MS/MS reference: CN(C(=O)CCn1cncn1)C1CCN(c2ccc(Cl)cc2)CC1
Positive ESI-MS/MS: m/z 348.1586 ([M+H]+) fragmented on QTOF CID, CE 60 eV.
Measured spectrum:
medium (5–30 %): 130.066; 105.057; 179.051; 131.073; 152.028; 117.058; 158.096; 192.057; 144.080; 153.033; 178.042
strong (> 30 %): 138.011; 140.027; 194.075; 166.042; 111.000
Collision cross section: 179.1
